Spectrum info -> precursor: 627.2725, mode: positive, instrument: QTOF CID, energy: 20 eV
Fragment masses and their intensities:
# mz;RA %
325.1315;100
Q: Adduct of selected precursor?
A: [2M+Na]+
Q: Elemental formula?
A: C20H18N2O
